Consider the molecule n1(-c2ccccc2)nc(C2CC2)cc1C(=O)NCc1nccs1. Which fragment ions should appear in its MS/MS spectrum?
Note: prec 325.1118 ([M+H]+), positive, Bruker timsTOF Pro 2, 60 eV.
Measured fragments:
77.039, 774 (C6H5+)
89.039, 721
98.006, 344 (C4H4NS+)
116.050, 960
117.059, 427
129.070, 407
142.055, 451
143.066, 765
155.063, 693
167.065, 432
168.069, 756 (C11H8N2+)
181.076, 400 (C12H9N2+)
182.084, 404 (C12H10N2+)
211.087, 999 (C13H11N2O+)
